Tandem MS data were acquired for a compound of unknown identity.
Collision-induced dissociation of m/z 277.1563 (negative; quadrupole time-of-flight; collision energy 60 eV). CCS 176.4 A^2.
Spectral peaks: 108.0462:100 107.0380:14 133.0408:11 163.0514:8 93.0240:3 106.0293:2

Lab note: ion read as [M-H]-, so M = 277.1563 + 1.0073 = 278.1636 Da.
Candidate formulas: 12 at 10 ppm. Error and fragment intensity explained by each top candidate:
C8H22N8OS -0.5 ppm, 90%
C15H22N2O3 +1.9 ppm, 97%
C9H23N6O2P +5.6 ppm, 84%
C8H19FN8O2 +7.5 ppm, 84%
Looks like C15H22N2O3 is the answer: fragments fit, +1.9 ppm, RDBE 6.
Observed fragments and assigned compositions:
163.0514 C8H7N2O2-, loss of C7H14O
133.0408 C7H5N2O-, loss of C8H16O2
108.0462 C6H6NO-, loss of C9H15NO2
107.0380 C6H5NO-, loss of C9H16NO2
93.0240 C5H3NO-, loss of C10H18NO2
Pieces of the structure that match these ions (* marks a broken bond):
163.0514 *CNC(=O)c1c[nH]c(=O)cc1C
108.0462 *c1c[nH]c(=O)cc1C
107.0380 *c1c[nH]c(=O)cc1C
93.0240 *c1c[nH]c(=O)cc1*
It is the C15H22N2O3 compound drawn as Cc1cc(=O)[nH]cc1C(=O)NCC1CCOC1C(C)C.
